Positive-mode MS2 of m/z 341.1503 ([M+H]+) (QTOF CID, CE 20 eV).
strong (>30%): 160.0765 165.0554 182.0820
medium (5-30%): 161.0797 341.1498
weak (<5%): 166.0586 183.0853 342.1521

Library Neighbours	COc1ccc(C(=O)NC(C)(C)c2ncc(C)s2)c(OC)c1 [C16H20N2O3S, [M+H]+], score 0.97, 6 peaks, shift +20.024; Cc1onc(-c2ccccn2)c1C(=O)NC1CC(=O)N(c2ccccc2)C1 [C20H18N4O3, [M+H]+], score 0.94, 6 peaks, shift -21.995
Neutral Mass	340.1423
Formula	C19H20N2O4
Fragments	182.0820 C9H12NO3+, 165.0554 C9H9O3+, 160.0765 C10H10NO+
Smiles	COc1ccc(OC)c(C(=O)NC2CC(=O)N(c3ccccc3)C2)c1
